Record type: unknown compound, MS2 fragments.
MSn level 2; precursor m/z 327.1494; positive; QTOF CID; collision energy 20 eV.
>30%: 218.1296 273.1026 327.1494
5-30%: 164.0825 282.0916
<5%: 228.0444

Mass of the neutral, [M+H]+ basis: 327.1494 - 1.0073 = 326.1421 Da
Of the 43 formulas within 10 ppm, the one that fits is C14H22N4O3S (+2.6 ppm, RDBE 6).
Subformula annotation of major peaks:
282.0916 C12H16N3O3S+, loss of dimethylamine or ethylamine (C2H7N)
273.1026 C10H17N4O3S+, loss of C4H6
228.0444 C8H10N3O3S+, loss of C6H13N
218.1296 C12H16N3O+, loss of C2H7NO2S
164.0825 C8H10N3O+, loss of C6H13NO2S
Fragment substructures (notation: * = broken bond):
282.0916 *S(=O)(=O)C1CCN(c2nccnc2OC2CCC2)C1
273.1026 *Oc1nccnc1N1CCC(S(=O)(=O)NCC)C1
228.0444 *Oc1nccnc1N1CCC(S(*)(=O)=O)C1
218.1296 *C1CCN(c2nccnc2OC2CCC2)C1
Answer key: 1-(3-cyclobutoxypyrazin-2-yl)-N-ethylpyrrolidine-3-sulfonamide (C14H22N4O3S); SMILES S(=O)(=O)(NCC)C1CCN(c2nccnc2OC2CCC2)C1
